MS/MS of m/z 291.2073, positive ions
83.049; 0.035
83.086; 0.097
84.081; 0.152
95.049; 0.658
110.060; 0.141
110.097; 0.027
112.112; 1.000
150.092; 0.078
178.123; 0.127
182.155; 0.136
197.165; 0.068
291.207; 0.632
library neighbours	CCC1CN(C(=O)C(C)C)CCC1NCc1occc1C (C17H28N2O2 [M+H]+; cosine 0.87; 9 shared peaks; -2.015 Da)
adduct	[M+H-H2O]+
candidate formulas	C17H28N2O3 (+1.9 ppm), C10H25FN8O2 (+6.9 ppm), C14H32N2O3S (-9.0 ppm), C15H27F3N2O (+9.9 ppm); 15 CHNOPSFCl formulas within 10 ppm
formula	C17H28N2O3
precursor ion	C17H27N2O2+
fragments	182.155 C11H20NO+; 178.123 C11H16NO+; 150.092 C9H12NO+; 112.112 C7H14N+; 110.060 C6H8NO+; 95.049 C6H7O+; 84.081 C5H10N+; 83.086 C6H11+
diagnostic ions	84.081 = tetrahydropyridinium (piperidine type)
smiles	CCC1CN(C(=O)C(C)C)CCC1NCc1ccc(CO)o1
instrument	Bruker timsTOF Pro 2
collision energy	stepped 20/40/60 eV
ccs	170.7
